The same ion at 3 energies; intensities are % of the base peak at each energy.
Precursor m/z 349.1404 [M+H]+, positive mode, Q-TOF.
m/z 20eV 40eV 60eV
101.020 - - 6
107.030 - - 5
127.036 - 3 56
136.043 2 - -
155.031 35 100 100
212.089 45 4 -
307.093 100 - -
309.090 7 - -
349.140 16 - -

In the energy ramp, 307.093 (C12H17F2N2O3S+) starts as the base peak and 155.031 (C8H5F2O+) ends as it.
formula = C15H22F2N2O3S
name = 2,4-difluoro-5-methyl-N-{3-[N-(propan-2-yl)methanesulfonamido]propyl}benzamide
smiles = Cc1cc(C(=O)NCCCN(C(C)C)S(C)(=O)=O)c(F)cc1F
